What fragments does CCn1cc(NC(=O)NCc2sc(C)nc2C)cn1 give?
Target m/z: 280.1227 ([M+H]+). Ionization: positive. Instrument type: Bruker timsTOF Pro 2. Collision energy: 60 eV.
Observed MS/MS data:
70.996 [4.2] 73.012 [3.8] 85.011 [15.2] 86.019 [3.1] 94.066 [2.4] 100.023 [4.8] 101.005 [2.2] 110.036 [3.8] 114.038 [12.6] 126.038 [78.5] 127.046 [100.0] 138.067 [5.6] 169.044 [31.0]
